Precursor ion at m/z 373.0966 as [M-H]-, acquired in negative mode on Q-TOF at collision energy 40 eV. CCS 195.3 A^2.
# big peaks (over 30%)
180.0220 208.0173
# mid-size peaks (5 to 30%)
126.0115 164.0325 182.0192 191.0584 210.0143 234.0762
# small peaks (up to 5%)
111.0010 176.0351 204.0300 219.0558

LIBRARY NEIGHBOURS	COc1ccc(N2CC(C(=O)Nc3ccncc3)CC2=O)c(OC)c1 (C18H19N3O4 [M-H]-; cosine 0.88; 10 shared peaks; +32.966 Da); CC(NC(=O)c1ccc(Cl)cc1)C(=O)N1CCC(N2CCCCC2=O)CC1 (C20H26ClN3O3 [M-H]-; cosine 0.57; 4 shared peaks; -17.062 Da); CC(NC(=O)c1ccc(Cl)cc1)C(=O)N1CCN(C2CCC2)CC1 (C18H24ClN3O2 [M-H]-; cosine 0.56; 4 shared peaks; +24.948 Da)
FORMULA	C19H19ClN2O4
RDBE	11
SMILES	COc1ccc(N2CC(C(=O)Nc3ccc(Cl)cc3)CC2=O)c(OC)c1
